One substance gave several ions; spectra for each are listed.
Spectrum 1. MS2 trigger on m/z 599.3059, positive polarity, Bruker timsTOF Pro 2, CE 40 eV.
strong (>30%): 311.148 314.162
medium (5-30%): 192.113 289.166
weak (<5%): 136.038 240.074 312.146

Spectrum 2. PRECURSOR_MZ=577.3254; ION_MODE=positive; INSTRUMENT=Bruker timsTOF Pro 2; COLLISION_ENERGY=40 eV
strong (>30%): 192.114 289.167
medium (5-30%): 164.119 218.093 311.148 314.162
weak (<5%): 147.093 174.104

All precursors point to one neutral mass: 288.1583 from 599.3059 as [2M+Na]+; 288.1591 from 577.3254 as [2M+H]+.
Question: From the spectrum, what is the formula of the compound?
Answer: C15H20N4O2
Question: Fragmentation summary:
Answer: from the [2M+Na]+ precursor, 311.148 C15H20N4NaO2+, 240.074 C11H11N3NaO2+, 192.113 C10H14N3O+
Question: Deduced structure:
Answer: c1ccc(N2CCCC(NC(=O)NC(C)C=C)C2=O)cn1
